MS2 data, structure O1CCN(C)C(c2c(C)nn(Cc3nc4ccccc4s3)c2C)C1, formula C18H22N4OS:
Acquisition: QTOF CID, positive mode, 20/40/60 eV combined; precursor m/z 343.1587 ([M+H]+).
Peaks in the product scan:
dominant (above 30% of base peak): [148.022 [C8H6NS+]; 343.159 [C18H23N4OS+]]
intermediate (5-30%): [104.049 [C7H6N+]; 150.018; 270.106 [C15H16N3S+]; 286.101 [C15H16N3OS+]]
minor (below 5%): [109.076 [C6H9N2+]; 121.011; 123.091 [C7H11N2+]; 151.087 [C8H11N2O+]; 164.118 [C9H14N3+]; 208.145 [C11H18N3O+]]
CCS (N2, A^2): 173.4
